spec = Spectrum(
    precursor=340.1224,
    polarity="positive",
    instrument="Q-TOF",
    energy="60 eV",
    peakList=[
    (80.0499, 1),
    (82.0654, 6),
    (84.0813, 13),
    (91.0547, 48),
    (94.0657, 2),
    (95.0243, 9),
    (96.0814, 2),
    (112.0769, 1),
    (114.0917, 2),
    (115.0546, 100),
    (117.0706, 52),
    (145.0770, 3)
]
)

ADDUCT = [M+H]+
FORMULA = C16H21NO5S
SMILES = O=C(O)C(O)C1CCN(S(=O)(=O)c2ccc3c(c2)CCC3)CC1
